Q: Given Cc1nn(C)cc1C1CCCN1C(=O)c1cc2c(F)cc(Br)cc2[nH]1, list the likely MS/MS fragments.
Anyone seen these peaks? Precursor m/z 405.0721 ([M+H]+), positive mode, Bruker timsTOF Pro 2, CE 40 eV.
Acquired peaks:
big peaks [30-100%] | 166.1346; 239.9463
mid-size peaks [5-30%] | 70.0655; 97.0766; 149.1084; 211.9516
small peaks [0-5%] | 147.0921; 405.0730
CCS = 196.5
